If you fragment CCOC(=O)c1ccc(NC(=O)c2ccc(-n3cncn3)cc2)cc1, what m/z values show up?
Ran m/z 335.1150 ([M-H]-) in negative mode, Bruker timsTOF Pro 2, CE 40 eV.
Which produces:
m/e  Rel. Int. [%]  annotation
144.0568  100  C8H6N3-
307.0845  21  C16H11N4O3-
262.0862  18
118.0301  13  C7H4NO-
68.0258  9  C2H2N3-
162.0195  8  C8H4NO3-
117.0458  7
335.1159  7  C18H15N4O3-
143.0500  6
262.0638  3
CCS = 187.6
